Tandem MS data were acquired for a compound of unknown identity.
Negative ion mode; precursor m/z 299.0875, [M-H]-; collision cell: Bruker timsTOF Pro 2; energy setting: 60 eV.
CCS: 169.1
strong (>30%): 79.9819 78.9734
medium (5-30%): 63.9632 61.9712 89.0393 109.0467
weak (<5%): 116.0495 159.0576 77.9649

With [M-H]- as the ion type, we get M = 299.0875 + 1.0073 = 300.0948.
Taking C13H17FN2O3S from the 49 candidates at 10 ppm (+1.3 ppm error, RDBE 6).
Subformula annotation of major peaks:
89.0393 C7H5-, loss of C6H11FN2O3S
79.9819 H2NO2S-, loss of C13H14FNO
78.9734 HNO2S-, loss of C13H15FNO
63.9632 O2S-, loss of C13H16FN2O
61.9712 NOS-, loss of C13H16FNO2
Cleaved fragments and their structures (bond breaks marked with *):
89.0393 *c1cccc(C)c1*
79.9819 *S(N)(=O)=O
78.9734 *S(N)(=O)=O
Our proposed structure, Cc1cccc(C(=O)N2CCCC(S(N)(=O)=O)C2)c1F, matches the formula C13H17FN2O3S.
Chiral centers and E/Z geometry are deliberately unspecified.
